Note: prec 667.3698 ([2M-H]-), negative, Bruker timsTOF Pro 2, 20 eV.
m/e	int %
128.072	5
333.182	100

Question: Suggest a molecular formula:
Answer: C18H26N2O4
Question: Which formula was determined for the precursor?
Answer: C36H51N4O8-
Question: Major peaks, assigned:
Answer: 333.182 C18H25N2O4-; 128.072 C6H10NO2-
Question: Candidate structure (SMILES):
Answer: CC(C)c1ccccc1OCCNC(=O)N1CCCC(C(=O)O)C1
